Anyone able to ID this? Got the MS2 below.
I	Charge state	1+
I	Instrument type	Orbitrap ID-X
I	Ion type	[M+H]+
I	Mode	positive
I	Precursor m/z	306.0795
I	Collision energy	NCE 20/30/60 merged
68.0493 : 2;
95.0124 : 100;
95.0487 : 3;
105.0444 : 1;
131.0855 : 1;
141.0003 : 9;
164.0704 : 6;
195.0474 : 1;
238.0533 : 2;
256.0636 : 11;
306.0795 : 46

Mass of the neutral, [M+H]+ basis: 306.0795 - 1.0073 = 305.0722 Da
At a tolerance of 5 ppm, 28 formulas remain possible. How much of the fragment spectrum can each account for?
C15H15NO4S +0.1 ppm, 99%
C13H9F2N5O2 -0.7 ppm, 93%
C12H16FNO5S -3.6 ppm, 99%
Fragment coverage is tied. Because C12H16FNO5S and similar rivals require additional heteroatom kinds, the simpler C15H15NO4S is chosen (+0.1 ppm; RDBE 9).
Formulas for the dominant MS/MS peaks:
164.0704 C9H10NO2+, loss of C6H6O2S
141.0003 C6H5O2S+, loss of C9H11NO2
95.0124 C5H3O2+, loss of C10H13NO2S
Assigned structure O=C(c1ccco1)N1CCC(S(=O)(=O)c2ccccc2)C1; molecular formula C15H15NO4S.
